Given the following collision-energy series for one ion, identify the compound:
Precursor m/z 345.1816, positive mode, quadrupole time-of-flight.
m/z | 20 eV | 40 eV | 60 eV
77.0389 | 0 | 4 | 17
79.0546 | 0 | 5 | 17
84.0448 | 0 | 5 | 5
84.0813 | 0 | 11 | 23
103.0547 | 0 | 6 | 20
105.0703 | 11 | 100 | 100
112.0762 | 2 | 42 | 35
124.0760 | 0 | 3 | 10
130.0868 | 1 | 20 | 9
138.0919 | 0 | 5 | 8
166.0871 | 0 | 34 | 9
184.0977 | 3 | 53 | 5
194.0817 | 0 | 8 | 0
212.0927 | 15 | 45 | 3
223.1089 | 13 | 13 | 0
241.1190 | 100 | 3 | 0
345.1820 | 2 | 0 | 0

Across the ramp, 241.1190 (C11H17N2O4+) is the base peak at the low end and 105.0703 (C8H9+) at the high end.
{"adduct": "[M+H]+", "fragments": "241.1190 C11H17N2O4+; 223.1089 C11H15N2O3+; 212.0927 C10H14NO4+; 184.0977 C9H14NO3+; 166.0871 C9H12NO2+; 130.0868 C6H12NO2+; 112.0762 C6H10NO+; 105.0703 C8H9+", "formula": "C19H24N2O4", "smiles": "c1ccccc1C(C)N1CC(C(=O)N2CCCC(C(=O)O)C2)CC1=O"}
